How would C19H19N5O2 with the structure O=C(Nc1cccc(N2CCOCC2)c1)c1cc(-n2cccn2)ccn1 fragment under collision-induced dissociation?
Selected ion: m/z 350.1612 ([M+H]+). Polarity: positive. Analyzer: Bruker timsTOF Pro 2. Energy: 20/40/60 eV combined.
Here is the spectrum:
over 30%: 144.056 [C8H6N3+]	350.162 [C19H20N5O2+]. 5 to 30%: 76.019 [C5H2N+]	117.051	162.092 [C10H12NO+]	332.151 [C19H18N5O+]. up to 5%: 69.046 [C3H5N2+]	91.055	118.063	147.092 [C9H11N2+]	161.072 [C9H9N2O+]	162.067	172.052 [C9H6N3O+]	174.067 [C9H8N3O+]	177.103 [C10H13N2O+]	205.098 [C11H13N2O2+].
CCS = 193.7
